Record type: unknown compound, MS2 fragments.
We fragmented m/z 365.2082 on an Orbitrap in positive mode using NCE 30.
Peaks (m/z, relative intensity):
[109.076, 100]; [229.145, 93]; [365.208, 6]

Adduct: [M+H]+
Formula: C20H24N6O
Smiles: CC(C)(C(=O)N1CCC(c2nc(-c3ccccc3)n[nH]2)CC1)c1cnc[nH]1
